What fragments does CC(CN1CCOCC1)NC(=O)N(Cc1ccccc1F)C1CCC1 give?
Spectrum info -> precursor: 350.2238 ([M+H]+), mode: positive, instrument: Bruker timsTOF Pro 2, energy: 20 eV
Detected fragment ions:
s [>30%] | 171.113 [C8H15N2O2+] / 263.156 [C15H20FN2O+] / 350.224 [C19H29FN3O2+]
m [5-30%] | 180.119 [C11H15FN+]
w [<5%] | 109.045 [C7H6F+]
Ion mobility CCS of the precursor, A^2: 181.2
